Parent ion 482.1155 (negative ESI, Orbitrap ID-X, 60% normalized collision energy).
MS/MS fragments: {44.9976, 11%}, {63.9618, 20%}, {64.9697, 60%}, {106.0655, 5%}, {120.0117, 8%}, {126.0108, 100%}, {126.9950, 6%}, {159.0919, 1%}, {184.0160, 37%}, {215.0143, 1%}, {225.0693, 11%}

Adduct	[M+HCOO]-
Formula	C20H24ClN3O4S
Smiles	O=C(COc1ccc(Cl)cc1)NCCS(=O)(=O)N1CCN(c2ccccc2)CC1
